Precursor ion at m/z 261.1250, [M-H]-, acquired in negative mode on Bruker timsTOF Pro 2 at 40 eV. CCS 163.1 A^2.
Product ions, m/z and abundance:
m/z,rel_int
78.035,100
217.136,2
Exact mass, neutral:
262.1317
PRECURSOR_FORMULA:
C14H17N2O3-
Assigned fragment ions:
78.035 C5H4N-
Which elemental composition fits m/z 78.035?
C5H4N-
Interpret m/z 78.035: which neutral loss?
C9H13NO3
Elemental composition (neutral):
C14H18N2O3
double_bond_equivalents:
7
Key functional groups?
carboxylic acid, amide, pyridine, piperidine
Translate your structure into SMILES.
O=C(O)CCC1CCCCN1C(=O)c1ccncc1
